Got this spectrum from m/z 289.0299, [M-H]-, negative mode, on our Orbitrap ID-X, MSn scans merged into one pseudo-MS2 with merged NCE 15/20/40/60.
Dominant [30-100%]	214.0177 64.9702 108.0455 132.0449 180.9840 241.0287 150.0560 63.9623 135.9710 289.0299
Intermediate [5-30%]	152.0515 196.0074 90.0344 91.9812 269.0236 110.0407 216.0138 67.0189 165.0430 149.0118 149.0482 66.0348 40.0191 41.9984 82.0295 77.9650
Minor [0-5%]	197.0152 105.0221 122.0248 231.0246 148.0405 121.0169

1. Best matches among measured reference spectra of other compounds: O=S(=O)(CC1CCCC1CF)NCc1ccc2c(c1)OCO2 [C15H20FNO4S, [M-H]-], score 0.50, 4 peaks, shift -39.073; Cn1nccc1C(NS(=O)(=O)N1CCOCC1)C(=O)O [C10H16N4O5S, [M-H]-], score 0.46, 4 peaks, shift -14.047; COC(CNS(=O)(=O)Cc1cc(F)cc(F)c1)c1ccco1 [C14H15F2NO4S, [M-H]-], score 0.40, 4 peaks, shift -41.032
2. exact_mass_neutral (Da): 290.0373
3. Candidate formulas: C10H11FN2O5S (-0.3 ppm), C8H13F2O7P (+1.7 ppm), C11H15O5PS (-2.1 ppm), C13H10N2O4S (+3.6 ppm), C11H7FN6OS (-4.9 ppm); 31 CHNOPSFCl formulas within 5 ppm
4. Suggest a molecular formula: C10H11FN2O5S
5. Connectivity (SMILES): CC(=O)Nc1ccc(S(=O)(=O)NCC(=O)O)c(F)c1
